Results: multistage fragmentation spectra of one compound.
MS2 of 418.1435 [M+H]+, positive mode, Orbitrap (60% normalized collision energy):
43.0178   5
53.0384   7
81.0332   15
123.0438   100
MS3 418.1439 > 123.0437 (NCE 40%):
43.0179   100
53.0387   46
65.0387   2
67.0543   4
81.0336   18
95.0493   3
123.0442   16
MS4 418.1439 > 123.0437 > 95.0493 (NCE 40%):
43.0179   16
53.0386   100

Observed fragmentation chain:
C20H24N3O5S+ -(C13H17N3O3S)-> C7H7O2+ -(CO)-> C6H7O+
FORMULA	C20H23N3O5S
SMILES	C1CN(S(=O)(=O)c2ccc3c(c2)C(=O)NCC3)CCN1C(=O)c1cc(C)oc1C
